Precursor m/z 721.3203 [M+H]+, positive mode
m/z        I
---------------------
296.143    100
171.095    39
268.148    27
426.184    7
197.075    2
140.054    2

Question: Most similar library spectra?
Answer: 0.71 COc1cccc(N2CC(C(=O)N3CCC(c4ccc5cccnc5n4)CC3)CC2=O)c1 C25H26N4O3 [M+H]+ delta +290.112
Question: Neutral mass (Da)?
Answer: 720.3128
Question: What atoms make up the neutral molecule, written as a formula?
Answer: C37H48N6O5S2
Question: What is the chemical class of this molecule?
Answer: Organic acids and derivatives > Carboxylic acids and derivatives > Amino acids, peptides, and analogues
Question: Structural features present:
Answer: amide, alcohol, urea, carbamate, benzene ring, thiazole
Question: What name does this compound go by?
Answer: ritonavir
Question: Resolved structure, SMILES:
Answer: CC(C)c1nc(CN(C)C(=O)NC(C(=O)NC(Cc2ccccc2)CC(O)C(Cc2ccccc2)NC(=O)OCc2cncs2)C(C)C)cs1
Question: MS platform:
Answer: Orbitrap ID-X
Question: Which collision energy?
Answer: NCE 15%
